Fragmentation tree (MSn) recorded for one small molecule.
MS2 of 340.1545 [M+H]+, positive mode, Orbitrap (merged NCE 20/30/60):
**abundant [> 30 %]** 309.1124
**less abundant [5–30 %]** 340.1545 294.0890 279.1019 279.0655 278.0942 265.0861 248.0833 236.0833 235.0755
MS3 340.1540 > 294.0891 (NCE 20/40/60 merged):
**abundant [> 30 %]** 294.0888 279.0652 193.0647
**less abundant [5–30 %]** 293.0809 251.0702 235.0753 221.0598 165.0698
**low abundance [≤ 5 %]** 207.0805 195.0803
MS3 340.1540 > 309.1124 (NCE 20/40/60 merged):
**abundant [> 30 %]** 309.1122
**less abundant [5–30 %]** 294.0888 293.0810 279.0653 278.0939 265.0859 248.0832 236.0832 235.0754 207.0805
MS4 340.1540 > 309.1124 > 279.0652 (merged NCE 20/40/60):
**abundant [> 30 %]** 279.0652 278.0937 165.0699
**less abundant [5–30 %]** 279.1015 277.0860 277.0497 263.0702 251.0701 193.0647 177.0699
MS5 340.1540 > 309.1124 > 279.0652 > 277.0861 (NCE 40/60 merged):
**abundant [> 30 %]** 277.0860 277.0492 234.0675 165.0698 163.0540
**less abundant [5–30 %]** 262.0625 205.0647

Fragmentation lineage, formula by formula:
C20H22NO4+ -(C2H8N)-> C18H14O4+
C20H22NO4+ -(CH5N)-> C19H17O4+ -(C2H6)-> C17H11O4+
1. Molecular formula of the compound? C20H21NO4
2. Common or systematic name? Crebanine
3. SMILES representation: COc1ccc2c(c1OC)CC1c3c(cc4c(c3-2)OCO4)CCN1C
